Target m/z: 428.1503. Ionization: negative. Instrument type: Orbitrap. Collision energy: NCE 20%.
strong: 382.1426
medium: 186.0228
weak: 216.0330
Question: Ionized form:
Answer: [M+HCOO]-
Question: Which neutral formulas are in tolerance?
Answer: C17H25N3O5S (+1.6 ppm), C14H23F6NO4 (-2.7 ppm), C12H26ClF4N5S (-3.3 ppm), C13H24F2N5O4P (-3.4 ppm), C13H25N3O10 (-5.0 ppm); 46 CHNOPSFCl formulas within 5 ppm
Question: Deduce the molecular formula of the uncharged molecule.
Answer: C17H25N3O5S
Question: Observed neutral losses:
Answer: CH2O2 (formic acid from the adduct) to 382.1426
Question: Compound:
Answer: Veralipride
Question: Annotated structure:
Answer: C=CCN1CCCC1CNC(=O)c1cc(S(N)(=O)=O)cc(OC)c1OC
